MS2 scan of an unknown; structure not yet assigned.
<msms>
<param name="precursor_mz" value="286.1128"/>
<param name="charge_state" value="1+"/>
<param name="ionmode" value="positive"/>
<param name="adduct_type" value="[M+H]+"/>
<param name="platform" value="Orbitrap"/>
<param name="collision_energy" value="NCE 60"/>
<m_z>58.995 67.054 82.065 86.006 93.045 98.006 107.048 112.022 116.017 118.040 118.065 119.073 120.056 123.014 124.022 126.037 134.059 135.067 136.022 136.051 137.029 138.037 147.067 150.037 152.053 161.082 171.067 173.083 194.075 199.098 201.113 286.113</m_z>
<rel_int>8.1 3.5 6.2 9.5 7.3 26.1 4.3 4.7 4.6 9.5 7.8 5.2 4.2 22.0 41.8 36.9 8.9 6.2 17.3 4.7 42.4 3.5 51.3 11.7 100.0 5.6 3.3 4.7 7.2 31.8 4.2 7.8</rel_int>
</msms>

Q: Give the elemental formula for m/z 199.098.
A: C11H11N4+
Q: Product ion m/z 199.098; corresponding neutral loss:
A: C3H5NS
Q: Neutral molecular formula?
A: C14H15N5S
Q: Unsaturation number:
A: 10
Q: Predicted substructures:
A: aniline nitrogen, piperidine, thiazole, pyrimidine
Q: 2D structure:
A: c1csc(C2CCN(c3ncnc4[nH]ccc34)CC2)n1
